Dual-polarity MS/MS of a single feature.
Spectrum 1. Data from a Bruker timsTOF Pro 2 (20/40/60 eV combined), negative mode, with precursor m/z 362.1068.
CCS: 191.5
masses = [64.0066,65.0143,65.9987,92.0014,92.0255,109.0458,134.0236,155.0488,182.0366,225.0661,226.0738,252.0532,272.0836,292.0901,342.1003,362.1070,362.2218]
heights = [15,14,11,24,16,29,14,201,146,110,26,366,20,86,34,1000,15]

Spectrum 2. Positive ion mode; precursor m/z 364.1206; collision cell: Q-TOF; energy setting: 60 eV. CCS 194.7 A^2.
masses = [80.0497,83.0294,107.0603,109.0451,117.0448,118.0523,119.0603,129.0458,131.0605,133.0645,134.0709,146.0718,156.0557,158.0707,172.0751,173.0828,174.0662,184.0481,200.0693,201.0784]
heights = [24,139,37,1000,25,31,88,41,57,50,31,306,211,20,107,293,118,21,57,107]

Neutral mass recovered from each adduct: 363.1141 from 362.1068 as [M-H]-; 363.1133 from 364.1206 as [M+H]+.
FORMULA: C19H14FN5O2
FRAGMENTS: from the [M-H]- precursor, 342.1003 C19H12N5O2-, 252.0532 C12H6N5O2-
SMILES: O=C(Cc1ccccc1F)Nc1ccc(-n2ncc3c(=O)[nH]cnc32)cc1
